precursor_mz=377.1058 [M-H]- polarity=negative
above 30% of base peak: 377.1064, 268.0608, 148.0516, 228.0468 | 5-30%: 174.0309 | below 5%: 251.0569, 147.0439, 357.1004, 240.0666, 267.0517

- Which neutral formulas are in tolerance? C19H23Cl2F3 (+0.5 ppm), C20H15FN4O3 (+0.7 ppm), C15H19ClN8S (-2.9 ppm), C13H26ClF2N2O2PS (+5.7 ppm); 141 CHNOPSFCl formulas within 10 ppm
- Anyone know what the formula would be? C20H15FN4O3
- What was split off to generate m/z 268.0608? C7H6F
- Functional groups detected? amide; benzene ring; pyridine; imidazole; aryl fluoride
- SMILES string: O=C(Nc1ccc2[nH]c(=O)[nH]c2c1)c1cccnc1OCc1ccccc1F
- Which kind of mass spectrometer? Bruker timsTOF Pro 2
- CE: 20 eV
- Collision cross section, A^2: 193.0
